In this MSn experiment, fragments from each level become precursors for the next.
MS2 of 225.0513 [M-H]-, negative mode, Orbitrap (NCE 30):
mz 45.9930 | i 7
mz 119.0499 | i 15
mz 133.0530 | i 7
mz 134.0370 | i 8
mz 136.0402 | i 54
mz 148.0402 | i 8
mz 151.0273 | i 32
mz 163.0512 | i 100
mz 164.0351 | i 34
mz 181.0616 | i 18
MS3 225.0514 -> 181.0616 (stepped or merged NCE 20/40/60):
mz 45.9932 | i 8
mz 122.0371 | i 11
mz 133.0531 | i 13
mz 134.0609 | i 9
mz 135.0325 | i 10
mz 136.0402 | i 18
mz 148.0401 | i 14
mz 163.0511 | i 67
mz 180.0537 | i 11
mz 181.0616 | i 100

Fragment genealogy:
C9H9N2O5- -(CO2)-> C8H9N2O3-
FORMULA: C9H10N2O5
SMILES: c1cc(CC(N)C(=O)O)cc([N+](=O)[O-])c1O
NAME: 3-Nitro-L-tyrosine
